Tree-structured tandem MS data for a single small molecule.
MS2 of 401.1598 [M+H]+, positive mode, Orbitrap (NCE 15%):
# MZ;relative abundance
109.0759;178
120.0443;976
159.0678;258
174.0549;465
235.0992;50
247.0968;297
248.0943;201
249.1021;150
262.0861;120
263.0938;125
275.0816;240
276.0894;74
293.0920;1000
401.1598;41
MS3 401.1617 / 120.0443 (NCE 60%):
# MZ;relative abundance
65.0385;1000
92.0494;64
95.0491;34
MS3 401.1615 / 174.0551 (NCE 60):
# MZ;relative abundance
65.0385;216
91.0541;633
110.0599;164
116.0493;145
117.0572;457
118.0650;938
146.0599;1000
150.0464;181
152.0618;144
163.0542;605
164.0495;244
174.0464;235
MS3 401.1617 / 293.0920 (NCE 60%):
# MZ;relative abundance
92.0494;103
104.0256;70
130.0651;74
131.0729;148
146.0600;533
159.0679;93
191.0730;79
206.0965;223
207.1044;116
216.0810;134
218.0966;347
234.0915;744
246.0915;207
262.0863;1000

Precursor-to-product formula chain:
C23H21N4O3+, minus C16H15N3O2 gives C7H6NO+
C23H21N4O3+, minus C6H8N2 gives C17H13N2O3+
Question: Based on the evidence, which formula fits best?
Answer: C23H20N4O3
Question: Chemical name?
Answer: BoNT-IN-1
Question: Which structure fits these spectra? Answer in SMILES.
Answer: Cc1ccnc(NC(c2ccccc2[N+](=O)[O-])c2ccc3ccc(C)nc3c2O)c1
